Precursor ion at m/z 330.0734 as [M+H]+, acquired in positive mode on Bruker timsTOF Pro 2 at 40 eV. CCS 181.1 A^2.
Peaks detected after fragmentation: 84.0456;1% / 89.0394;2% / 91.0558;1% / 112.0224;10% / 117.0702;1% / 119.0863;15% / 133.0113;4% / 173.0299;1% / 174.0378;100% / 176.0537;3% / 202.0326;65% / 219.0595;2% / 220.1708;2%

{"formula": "C16H15N3OS2", "smiles": "Cc1nc(-c2cccc(C(=O)NC(C)c3nccs3)c2)cs1", "name": "3-(2-methyl-1,3-thiazol-4-yl)-N-[1-(1,3-thiazol-2-yl)ethyl]benzamide"}
